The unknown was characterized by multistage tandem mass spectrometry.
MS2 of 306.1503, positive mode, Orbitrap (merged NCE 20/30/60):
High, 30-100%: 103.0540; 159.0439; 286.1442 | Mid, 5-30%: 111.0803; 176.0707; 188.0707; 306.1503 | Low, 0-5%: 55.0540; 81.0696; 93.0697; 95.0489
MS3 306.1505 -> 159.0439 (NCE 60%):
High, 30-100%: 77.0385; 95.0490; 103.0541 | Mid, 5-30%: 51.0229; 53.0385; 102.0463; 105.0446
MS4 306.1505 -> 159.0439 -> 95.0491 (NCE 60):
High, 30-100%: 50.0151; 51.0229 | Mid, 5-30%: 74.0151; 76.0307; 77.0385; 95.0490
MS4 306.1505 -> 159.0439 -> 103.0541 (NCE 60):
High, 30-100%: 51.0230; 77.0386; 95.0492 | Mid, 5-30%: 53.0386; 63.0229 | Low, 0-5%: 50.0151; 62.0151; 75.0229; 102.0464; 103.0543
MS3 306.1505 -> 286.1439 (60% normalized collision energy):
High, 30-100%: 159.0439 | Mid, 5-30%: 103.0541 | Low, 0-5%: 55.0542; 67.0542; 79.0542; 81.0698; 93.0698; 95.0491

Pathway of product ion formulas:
C17H21FNO3+ -(C7H14FNO)-> C10H7O2+ -(C4O)-> C6H7O+
C17H21FNO3+ -(C7H14FNO)-> C10H7O2+ -(C2O2)-> C8H7+
C17H21FNO3+ -(FH)-> C17H20NO3+
Question: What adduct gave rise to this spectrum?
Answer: [M+H]+
Question: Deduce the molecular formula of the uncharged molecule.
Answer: C17H20FNO3
Question: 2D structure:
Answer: O1CCC(CF)(CNC(=O)c2cc3c(C)cccc3o2)CC1
